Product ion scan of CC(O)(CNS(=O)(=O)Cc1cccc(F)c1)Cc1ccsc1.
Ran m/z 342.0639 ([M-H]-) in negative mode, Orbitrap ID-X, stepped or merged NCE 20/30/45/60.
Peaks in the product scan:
63.9619: 100
64.9696: 12
78.9727: 16
91.9805: 5
109.0453: 61
134.0606: 15
173.0076: 52
188.0182: 31
244.0448: 56
324.0551: 3
342.0642: 91
